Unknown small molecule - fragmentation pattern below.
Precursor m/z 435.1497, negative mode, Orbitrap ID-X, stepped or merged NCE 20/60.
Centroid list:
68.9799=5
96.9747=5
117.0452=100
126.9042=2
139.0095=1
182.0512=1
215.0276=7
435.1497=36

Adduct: [M-H]-
Formula: C23H24N4O3S
Smiles: O=C(Cc1csc(Nc2ccccc2)n1)N1CCN(Cc2ccc3c(c2)OCO3)CC1
